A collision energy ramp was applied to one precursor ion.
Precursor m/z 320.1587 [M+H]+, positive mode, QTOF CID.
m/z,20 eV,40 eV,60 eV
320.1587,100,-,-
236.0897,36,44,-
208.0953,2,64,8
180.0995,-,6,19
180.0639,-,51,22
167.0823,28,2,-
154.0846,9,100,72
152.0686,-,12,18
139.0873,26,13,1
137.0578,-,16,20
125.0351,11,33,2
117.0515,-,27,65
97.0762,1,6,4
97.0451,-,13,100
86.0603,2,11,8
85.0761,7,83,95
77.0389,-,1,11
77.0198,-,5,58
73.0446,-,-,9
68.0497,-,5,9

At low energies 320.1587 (C14H21F3N3O2+) dominates the spectrum; 97.0451 (C6H6F+) does so at high energies.
- MS2 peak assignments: 208.0953 C9H13F3NO+, 180.0995 C8H13F3N+, 180.0639 C7H9F3NO+, 167.0823 C8H11N2O2+, 154.0846 C6H11F3N+, 152.0686 C6H9F3N+, 137.0578 C6H8F3+, 125.0351 C5H5N2O2+
- Which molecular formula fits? C14H20F3N3O2
- Proposed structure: CCCc1noc(CCC(=O)N2CCCC(C(F)(F)F)C2)n1
